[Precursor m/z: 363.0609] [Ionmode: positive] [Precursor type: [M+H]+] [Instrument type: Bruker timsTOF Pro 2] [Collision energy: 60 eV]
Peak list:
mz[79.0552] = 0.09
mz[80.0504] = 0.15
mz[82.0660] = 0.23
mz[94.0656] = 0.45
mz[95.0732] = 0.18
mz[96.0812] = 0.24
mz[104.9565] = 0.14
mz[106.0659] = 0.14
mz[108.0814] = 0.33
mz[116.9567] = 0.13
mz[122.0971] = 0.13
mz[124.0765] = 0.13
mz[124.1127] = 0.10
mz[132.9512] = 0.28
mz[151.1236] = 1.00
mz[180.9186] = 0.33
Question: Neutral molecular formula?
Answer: C14H19ClN2O3S2
Question: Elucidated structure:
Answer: O=S(=O)(c1sccc1Cl)N1CC2(CCNCC2)C2COCC21
